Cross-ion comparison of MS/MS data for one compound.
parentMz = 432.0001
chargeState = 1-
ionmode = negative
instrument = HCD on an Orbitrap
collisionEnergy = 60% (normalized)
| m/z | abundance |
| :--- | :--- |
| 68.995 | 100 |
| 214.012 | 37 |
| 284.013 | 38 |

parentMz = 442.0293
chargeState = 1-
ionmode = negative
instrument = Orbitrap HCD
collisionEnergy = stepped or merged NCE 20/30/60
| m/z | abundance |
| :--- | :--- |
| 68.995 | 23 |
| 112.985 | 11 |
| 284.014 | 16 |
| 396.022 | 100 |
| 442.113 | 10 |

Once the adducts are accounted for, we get 397.0307 from 432.0001 as [M+Cl]-; 397.0311 from 442.0293 as [M+HCOO]-.
Q: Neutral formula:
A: C16H10ClF6NO2
Q: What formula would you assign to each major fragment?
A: from the [M+Cl]- precursor, 214.012 C9H3F3NO2-; 68.995 CF3-
Q: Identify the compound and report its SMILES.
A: O=C(Nc1ccc(C(O)(C(F)(F)F)C(F)(F)F)cc1)c1ccccc1Cl
